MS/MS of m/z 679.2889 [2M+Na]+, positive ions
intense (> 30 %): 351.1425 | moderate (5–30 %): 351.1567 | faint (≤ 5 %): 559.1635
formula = C15H19F3N4O
rdbe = 7
smiles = O=C(C)N1CCCC1C1CCCN1c1nccc(C(F)(F)F)n1
instrument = Bruker timsTOF Pro 2
collision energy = 60 eV
ccs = 235.2
